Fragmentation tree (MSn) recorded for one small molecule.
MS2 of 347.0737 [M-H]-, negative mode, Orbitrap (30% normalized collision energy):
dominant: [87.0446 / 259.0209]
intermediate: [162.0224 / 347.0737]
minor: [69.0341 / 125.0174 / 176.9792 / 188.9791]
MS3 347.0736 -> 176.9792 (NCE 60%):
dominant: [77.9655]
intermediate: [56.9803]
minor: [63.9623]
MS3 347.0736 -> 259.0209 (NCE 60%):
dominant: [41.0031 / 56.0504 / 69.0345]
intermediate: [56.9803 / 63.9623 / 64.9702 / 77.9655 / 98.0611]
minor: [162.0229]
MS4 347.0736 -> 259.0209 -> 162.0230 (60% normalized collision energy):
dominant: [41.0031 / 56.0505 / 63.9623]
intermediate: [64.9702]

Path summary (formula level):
C13H19N2O5S2- -(C9H14O3)-> C4H5N2O2S2-
C13H19N2O5S2- -(C4H8O2)-> C9H11N2O3S2- -(C4H3NS)-> C5H8NO3S-
{"formula": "C13H20N2O5S2", "name": "2-{4-hydroxy-1-[(2-methyl-1,3-thiazol-5-yl)sulfonyl]piperidin-4-yl}-2-methylpropanoic acid", "smiles": "S(=O)(=O)(c1cnc(C)s1)N1CCC(O)(C(C)(C)C(=O)O)CC1"}
